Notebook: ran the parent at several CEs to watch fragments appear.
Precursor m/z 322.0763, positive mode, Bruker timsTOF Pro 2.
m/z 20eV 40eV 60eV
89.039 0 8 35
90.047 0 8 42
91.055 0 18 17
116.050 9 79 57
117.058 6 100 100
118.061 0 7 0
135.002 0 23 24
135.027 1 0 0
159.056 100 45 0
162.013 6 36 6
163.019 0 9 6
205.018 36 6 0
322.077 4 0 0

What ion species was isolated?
[M+H]+
Formula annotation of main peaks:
162.013 C7H4N3S+; 159.056 C9H7N2O+; 91.055 C7H7+; 90.047 C7H6+; 89.039 C7H5+
Neutral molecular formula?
C16H11N5OS
Top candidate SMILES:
Cc1ccccc1-c1nnc(Sc2ccc3nccnc3n2)o1
